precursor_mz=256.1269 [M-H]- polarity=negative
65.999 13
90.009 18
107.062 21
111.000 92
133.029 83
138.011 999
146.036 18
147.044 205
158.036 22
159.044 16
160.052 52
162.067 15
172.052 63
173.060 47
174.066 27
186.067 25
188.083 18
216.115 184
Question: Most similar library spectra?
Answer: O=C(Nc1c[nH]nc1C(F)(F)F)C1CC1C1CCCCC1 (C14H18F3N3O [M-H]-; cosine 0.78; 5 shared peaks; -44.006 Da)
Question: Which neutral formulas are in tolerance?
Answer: C12H17F2N3O (+0.8 ppm), C12H20FN3S (-7.9 ppm), C6H20ClN7O2 (-9.8 ppm); 9 CHNOPSFCl formulas within 10 ppm
Question: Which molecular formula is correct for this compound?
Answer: C12H17F2N3O
Question: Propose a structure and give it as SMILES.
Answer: O=C(c1c[nH]nc1C(F)F)N1CCCCCCC1
Question: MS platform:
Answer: Bruker timsTOF Pro 2
Question: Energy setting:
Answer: 40 eV
Question: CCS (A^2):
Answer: 157.4
